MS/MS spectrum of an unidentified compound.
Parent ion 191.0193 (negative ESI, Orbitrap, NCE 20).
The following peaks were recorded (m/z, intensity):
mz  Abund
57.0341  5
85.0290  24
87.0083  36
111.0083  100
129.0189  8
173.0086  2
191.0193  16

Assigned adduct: [M-H]-. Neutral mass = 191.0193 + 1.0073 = 192.0266 Da.
5 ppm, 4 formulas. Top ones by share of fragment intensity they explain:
C7H7ClF2N2 0.0 ppm, 0%
C6H8O7 -2.2 ppm, 100%
C7H9FO3S +4.9 ppm, 94%
Note: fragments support C6H8O7 best. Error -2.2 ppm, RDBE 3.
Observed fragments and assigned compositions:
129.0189 C5H5O4-, loss of CH2O3
111.0083 C5H3O3-, loss of CH4O4
87.0083 C3H3O3-, loss of C3H4O4
85.0290 C4H5O2-, loss of C2H2O5
57.0341 C3H5O-, loss of C3H2O6
Identify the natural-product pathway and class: Fatty acids / Fatty Acids and Conjugates / Hydroxy fatty acids
Known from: Caenorhabditis elegans, Aronia melanocarpa, Vaccinium macrocarpon and others
On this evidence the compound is citric acid (C6H8O7), SMILES O=C(O)CC(O)(CC(=O)O)C(=O)O.
